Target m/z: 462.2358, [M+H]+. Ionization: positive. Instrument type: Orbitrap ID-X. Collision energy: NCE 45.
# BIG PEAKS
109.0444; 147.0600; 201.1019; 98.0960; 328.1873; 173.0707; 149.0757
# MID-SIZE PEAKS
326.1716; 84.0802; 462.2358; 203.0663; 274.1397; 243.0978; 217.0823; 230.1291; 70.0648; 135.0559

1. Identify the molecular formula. C28H29F2N3O
2. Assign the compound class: Benzene and substituted derivatives / Diphenylmethanes
3. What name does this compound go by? pimozide
4. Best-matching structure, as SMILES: O=c1[nH]c2ccccc2n1C1CCN(CCCC(c2ccc(F)cc2)c2ccc(F)cc2)CC1
